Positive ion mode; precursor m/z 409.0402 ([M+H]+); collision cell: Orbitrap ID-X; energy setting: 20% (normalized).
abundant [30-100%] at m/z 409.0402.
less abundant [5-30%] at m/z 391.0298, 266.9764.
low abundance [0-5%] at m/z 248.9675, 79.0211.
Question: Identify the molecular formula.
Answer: C18H13BrN6O
Question: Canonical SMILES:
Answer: O=C(Nc1cn[nH]c1-c1ccccn1)c1ccn(-c2ccc(Br)cc2)n1
